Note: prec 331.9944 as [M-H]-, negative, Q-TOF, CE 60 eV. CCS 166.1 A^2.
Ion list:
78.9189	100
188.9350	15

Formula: C12H13BrFNO4
Fragments: 78.9189 Br-
Smiles: CN(CCC(=O)O)C(=O)COc1ccc(Br)cc1F
Name: 3-[2-(4-bromo-2-fluorophenoxy)-N-methylacetamido]propanoic acid
